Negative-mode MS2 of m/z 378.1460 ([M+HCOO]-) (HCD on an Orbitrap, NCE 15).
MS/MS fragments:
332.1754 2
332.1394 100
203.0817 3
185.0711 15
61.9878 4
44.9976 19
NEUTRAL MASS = 333.1477
FORMULA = C20H19N3O2
FRAGMENTS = 332.1394 C20H18N3O2-
NEUTRAL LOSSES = CH2O2 (formic acid from the adduct) to 332.1394
GROUPS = amide, benzene ring, pyrimidine
SMILES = CC(NC(=O)Cn1cnc(-c2ccccc2)cc1=O)c1ccccc1
